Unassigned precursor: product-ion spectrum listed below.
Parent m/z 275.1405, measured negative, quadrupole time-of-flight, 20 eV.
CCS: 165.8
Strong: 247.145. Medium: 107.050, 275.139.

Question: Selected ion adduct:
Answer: [M-H]-
Question: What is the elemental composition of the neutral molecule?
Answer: C15H20N2O3
Question: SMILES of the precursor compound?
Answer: Oc1ccc(C)cc1C(=O)N(C)C1CCCCNC1=O
